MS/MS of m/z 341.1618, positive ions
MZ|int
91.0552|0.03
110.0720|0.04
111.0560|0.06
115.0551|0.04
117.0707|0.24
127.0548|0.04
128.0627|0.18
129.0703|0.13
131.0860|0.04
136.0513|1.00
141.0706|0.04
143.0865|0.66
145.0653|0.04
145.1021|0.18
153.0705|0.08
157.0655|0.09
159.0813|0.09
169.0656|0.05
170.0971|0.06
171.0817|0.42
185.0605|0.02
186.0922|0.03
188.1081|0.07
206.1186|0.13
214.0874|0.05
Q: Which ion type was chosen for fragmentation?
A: [M+H]+
Q: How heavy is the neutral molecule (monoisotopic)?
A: 340.1535
Q: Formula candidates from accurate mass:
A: C10H22ClFN8O2 (+2.0 ppm), C17H25ClN2O3 (-2.5 ppm), C18H20N4O3 (+2.9 ppm); 48 CHNOPSFCl formulas within 10 ppm
Q: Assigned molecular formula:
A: C18H20N4O3
Q: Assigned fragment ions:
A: 206.1186 C12H16NO2+, 171.0817 C12H11O+, 145.1021 C11H13+, 143.0865 C11H11+, 136.0513 C6H6N3O+, 129.0703 C10H9+, 128.0627 C10H8+, 117.0707 C9H9+
Q: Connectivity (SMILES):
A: O=C(Nc1ccnnc1C)N1CCC(c2ccccc2C(=O)O)CC1
Q: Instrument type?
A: Bruker timsTOF Pro 2
Q: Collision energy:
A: 40 eV
Q: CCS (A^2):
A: 187.9
